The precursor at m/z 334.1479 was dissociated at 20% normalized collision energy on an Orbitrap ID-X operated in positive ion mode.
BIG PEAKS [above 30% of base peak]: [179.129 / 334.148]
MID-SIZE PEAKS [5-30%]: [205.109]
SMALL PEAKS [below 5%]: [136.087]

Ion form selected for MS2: [M+H]+
What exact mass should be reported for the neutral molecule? 333.1401
Parent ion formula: C16H18F2N5O+
Top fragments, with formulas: 205.109 C10H13N4O+; 179.129 C9H15N4+
Which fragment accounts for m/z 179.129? C9H15N4+
Neutral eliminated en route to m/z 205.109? C6H5F2N
Which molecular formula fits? C16H17F2N5O
Unsaturation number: 10
Substructure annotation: urea, benzene ring, piperazine, aryl fluoride
Output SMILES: Cc1ccc(N2CCN(C(=O)Nc3cc(F)cc(F)c3)CC2)nn1
